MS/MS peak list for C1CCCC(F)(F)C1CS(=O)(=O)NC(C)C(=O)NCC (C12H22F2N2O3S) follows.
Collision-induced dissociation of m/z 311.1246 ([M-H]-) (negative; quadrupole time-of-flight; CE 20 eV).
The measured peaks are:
311.125 604
291.119 459
179.050 160
178.041 49
115.088 999
Collision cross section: 171.2
